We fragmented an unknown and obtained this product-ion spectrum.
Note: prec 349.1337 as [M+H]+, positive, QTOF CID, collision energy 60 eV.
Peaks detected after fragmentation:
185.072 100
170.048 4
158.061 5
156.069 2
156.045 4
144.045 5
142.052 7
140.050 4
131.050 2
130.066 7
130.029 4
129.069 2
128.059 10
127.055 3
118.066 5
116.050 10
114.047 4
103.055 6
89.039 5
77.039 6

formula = C16H20N4O3S
smiles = Cn1ncc(C(=O)N2CCN(S(C)(=O)=O)CC2)c1-c1ccccc1
name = 1-methanesulfonyl-4-(1-methyl-5-phenyl-1H-pyrazole-4-carbonyl)piperazine
